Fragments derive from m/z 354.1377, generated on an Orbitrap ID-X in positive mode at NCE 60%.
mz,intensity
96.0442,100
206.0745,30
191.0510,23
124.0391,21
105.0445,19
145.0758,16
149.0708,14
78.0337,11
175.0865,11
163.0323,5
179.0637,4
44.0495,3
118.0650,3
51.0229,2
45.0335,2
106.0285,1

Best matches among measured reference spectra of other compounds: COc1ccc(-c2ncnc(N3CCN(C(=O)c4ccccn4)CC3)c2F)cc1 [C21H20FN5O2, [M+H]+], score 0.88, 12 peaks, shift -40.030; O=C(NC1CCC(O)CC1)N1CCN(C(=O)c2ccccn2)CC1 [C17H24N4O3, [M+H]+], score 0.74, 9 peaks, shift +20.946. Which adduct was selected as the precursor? [M+H]+. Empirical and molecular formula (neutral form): C18H19N5OS. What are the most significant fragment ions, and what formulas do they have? 206.0745 C10H12N3S+, 191.0510 C9H9N3S+, 96.0442 C5H6NO+. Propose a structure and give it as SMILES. CCc1cc2c(N3CCN(C(=O)c4ccccn4)CC3)ncnc2s1.
